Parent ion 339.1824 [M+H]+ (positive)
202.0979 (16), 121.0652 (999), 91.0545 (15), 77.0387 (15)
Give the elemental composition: C19H22N4O2
Rings/DBs: 11
What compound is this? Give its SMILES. COc1ccc(CNC(=O)NCCCn2cnc3ccccc32)cc1
Which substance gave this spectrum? 3-[3-(1H-1,3-benzodiazol-1-yl)propyl]-1-[(4-methoxyphenyl)methyl]urea
Which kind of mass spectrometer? Bruker timsTOF Pro 2
Which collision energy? 40 eV
CCS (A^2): 175.0
